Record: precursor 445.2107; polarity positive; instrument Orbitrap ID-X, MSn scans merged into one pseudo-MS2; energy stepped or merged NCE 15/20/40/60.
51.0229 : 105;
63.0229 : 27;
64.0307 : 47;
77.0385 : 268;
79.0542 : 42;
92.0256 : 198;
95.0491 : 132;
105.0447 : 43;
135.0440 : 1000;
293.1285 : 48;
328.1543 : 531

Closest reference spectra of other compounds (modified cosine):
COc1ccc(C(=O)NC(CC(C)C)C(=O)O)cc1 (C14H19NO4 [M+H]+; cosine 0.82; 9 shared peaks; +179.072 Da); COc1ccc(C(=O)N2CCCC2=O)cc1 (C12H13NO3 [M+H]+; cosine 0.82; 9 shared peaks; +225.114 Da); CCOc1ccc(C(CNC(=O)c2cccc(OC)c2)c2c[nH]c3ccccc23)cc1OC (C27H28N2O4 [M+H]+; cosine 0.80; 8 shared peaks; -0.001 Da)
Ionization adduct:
[M+H]+
Formulas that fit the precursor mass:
C17H34FN2O8P (-0.6 ppm), C26H31F2O2P (+1.0 ppm), C22H29ClN6O2 (-1.4 ppm), C27H28N2O4 (-3.3 ppm), C12H32N10O4S2 (-3.4 ppm); 78 CHNOPSFCl formulas within 5 ppm
Neutral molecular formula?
C27H28N2O4
Motif-indicating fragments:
135.0440 = methylenedioxybenzyl or methoxybenzoyl, 77.0385 = phenyl
Functional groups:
amide, methoxy, benzene ring, indole
Tentative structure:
CCOc1ccc(C(CNC(=O)c2ccccc2OC)c2c[nH]c3ccccc23)cc1OC
